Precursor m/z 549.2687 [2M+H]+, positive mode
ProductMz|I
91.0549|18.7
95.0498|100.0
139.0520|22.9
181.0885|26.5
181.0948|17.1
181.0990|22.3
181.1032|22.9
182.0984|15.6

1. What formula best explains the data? C15H18N2O3
2. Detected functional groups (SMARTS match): amide, pyridine, furan
3. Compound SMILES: Cc1ccc(CN(C(=O)c2ccc(O)nc2)C(C)C)o1
4. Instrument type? Bruker timsTOF Pro 2
5. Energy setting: 60 eV
6. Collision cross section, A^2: 231.5
